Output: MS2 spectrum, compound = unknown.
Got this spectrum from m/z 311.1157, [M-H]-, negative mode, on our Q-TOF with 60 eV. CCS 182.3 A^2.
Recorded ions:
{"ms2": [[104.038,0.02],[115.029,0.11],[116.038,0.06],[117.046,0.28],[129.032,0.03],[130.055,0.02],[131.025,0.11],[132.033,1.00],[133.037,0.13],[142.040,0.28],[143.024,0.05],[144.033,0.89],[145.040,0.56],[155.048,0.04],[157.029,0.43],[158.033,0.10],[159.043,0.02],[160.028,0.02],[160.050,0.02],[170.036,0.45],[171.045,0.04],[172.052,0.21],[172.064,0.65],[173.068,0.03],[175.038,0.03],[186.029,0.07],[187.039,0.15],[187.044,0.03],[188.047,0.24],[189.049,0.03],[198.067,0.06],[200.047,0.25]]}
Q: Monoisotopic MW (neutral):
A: 312.1222
Q: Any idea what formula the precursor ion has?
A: C16H15N4O3-
Q: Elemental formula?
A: C16H16N4O3
Q: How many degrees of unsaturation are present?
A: 11
Q: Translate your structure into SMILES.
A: N(CC(=O)NCC#C)C(=O)c1ccc2[nH]c(=O)n(C3CC3)c2c1
Q: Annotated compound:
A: 2-[(3-cyclopropyl-2-oxo-2,3-dihydro-1H-1,3-benzodiazol-5-yl)formamido]-N-(prop-2-yn-1-yl)acetamide
